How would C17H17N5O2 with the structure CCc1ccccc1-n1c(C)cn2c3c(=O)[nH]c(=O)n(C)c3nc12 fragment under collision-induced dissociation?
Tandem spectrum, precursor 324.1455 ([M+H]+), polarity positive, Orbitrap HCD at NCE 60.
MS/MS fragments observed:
107.0598: 52.1
114.0908: 26.0
118.0646: 23.8
130.0646: 55.4
131.0725: 52.0
146.0959: 53.1
158.0960: 32.0
212.1181: 38.1
226.1337: 22.7
253.1447: 100.0
266.1161: 28.7
324.1456: 31.3 (C17H18N5O2+)
